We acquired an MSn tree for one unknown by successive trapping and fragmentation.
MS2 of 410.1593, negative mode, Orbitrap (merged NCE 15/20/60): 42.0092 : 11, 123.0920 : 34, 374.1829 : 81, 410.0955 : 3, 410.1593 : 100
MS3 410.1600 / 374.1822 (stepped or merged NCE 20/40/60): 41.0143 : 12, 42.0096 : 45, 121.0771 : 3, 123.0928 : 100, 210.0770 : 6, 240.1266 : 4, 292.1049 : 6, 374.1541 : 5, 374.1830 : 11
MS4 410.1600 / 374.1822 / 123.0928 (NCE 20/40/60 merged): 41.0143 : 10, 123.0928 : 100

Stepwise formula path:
C18H25ClN5O4-, minus ClH gives C18H24N5O4-
- Which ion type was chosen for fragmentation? [M+Cl]-
- Top-ranked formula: C18H25N5O4
- Propose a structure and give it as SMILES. COc1cc(C(=O)NCc2nnnn2C2CCCCC2)cc(OC)c1OC
